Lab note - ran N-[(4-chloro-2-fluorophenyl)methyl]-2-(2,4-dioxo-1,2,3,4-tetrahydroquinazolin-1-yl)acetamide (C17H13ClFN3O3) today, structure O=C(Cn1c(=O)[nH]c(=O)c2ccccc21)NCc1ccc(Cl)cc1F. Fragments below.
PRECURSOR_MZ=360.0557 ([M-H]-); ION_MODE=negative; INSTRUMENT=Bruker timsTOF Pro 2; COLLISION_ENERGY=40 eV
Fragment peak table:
132.046 111 C8H6NO-
145.041 248 C8H5N2O-
147.057 151 C8H7N2O-
161.036 999 C8H5N2O2-
169.040 45 C10H5N2O-
173.035 156 C9H5N2O2-
175.051 450 C9H7N2O2-
178.006 30
201.030 59 C10H5N2O3-
269.052 31
297.045 23
322.040 60
